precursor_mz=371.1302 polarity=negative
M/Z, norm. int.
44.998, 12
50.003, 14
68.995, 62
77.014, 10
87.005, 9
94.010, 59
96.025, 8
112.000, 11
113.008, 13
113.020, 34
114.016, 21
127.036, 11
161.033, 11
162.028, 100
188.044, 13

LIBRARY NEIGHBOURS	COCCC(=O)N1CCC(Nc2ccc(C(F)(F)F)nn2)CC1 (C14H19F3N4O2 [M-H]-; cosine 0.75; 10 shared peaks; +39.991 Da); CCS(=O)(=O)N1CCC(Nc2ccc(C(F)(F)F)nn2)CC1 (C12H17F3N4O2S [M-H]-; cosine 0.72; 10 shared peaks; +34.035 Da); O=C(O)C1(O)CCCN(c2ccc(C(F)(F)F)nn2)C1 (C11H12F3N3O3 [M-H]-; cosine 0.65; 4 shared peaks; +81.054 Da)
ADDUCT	[M-H]-
NEUTRAL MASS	372.1373
CANDIDATE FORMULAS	C25H16N4 (-0.1 ppm), C17H17F5N4 (+0.4 ppm), C11H26Cl2N8S (-0.9 ppm), C16H30ClFO2S2 (+4.0 ppm); 48 CHNOPSFCl formulas within 5 ppm
FORMULA	C17H17F5N4
SMILES	Fc1ccc(CN2CCC(Nc3ccc(C(F)(F)F)nn3)CC2)cc1F
INSTRUMENT	Orbitrap ID-X
COLLISION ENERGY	60% (normalized)
